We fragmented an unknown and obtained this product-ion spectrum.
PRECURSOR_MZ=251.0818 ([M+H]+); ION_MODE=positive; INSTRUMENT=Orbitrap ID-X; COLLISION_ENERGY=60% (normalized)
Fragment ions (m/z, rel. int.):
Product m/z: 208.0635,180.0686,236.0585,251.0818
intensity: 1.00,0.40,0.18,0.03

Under [M+H]+, neutral M equals 251.0818 - 1.0073 = 250.0745 Da.
Within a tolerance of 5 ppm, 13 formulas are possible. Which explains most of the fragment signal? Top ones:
C8H15F4O2P -0.2 ppm, 75%
C6H12FN6O2P +0.7 ppm, 100%
C15H10N2O2 +1.2 ppm, 100%
Tie-break: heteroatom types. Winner C15H10N2O2 (+1.2 ppm, RDBE 12); runner-up C6H12FN6O2P needs more element kinds.
Major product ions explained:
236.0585 C14H8N2O2+, loss of a methyl radical (CH3)
208.0635 C13H8N2O+, loss of C2H3O
Substructures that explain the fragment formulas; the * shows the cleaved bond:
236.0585 *Oc1ccc2c3ccnc4ccc(=O)n(c2c1)c43
Identified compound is 9-Methoxycanthin-6-one; C15H10N2O2; COc1ccc2c3ccnc4ccc(=O)n(c2c1)c43
Assign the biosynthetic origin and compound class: Alkaloids > Tryptophan alkaloids
